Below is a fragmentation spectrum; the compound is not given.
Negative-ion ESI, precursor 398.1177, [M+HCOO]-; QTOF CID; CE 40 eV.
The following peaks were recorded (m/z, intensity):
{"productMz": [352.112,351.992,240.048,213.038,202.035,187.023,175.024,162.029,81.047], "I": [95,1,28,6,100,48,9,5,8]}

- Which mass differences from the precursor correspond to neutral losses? CH2O2 (formic acid from the adduct) to 352.112
- Empirical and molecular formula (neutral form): C14H14F3N7O
- Which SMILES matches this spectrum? Cn1ccnc1C1OCCC1Nc1ccc2nnc(C(F)(F)F)n2n1
